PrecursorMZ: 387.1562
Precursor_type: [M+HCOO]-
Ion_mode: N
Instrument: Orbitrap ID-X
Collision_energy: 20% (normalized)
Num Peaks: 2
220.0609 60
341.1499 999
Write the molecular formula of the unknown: C19H22N2O4
Q: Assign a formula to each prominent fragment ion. 341.1499 C19H21N2O4-; 220.0609 C11H10NO4-
What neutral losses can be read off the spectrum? CH2O2 (formic acid from the adduct) to 341.1499
Deduced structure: COc1ccc(C(=O)NCC(=O)Nc2cc(C)cc(C)c2)cc1OC
